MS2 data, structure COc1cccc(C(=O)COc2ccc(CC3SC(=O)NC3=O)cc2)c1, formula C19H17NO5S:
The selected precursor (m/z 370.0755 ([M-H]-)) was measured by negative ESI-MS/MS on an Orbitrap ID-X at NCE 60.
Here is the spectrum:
41.998 999
71.967 44
114.973 24
117.034 37
145.029 54
150.014 96
